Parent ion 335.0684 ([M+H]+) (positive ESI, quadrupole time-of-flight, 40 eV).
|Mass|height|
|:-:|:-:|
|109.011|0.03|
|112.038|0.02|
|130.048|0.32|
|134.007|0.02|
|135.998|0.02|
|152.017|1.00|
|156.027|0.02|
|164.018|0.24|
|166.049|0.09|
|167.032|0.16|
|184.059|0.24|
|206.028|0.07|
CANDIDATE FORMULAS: C13H13F3N2O3S (+3.7 ppm), C14H14F3O4P (+8.8 ppm), C10H15ClF4N4S (-9.2 ppm); 106 CHNOPSFCl formulas within 10 ppm
FORMULA: C13H13F3N2O3S
SMILES: O=C(CCn1sc2ccccc2c1=O)NCC(O)C(F)(F)F
